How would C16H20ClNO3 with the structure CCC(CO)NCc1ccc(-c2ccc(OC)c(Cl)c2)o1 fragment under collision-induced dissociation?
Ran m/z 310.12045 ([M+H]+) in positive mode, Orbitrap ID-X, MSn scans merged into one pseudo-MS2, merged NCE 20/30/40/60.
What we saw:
| m/z | rel. int. | ion |
|---|---|---|
| 221.03639 | 100 | C12H10ClO2+ |
| 178.01795 | 32 | C10H7ClO+ |
| 206.01288 | 31 | C11H7ClO2+ |
| 115.05410 | 30 |  |
| 158.07250 | 15 |  |
| 143.04904 | 11 | C10H7O+ |
| 171.04403 | 3 | C11H7O2+ |
| 150.02292 | 2 | C9H7Cl+ |
